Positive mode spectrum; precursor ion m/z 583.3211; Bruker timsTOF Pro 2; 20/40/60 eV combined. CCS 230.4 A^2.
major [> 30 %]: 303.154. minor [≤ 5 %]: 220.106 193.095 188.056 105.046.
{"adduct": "[2M+Na]+", "formula": "C12H20N6O2", "precursor_ion": "C24H40N12NaO4+", "groups": "urea", "smiles": "CC1CN(C(=O)NCc2nnnn2C2CC2)CCCO1"}
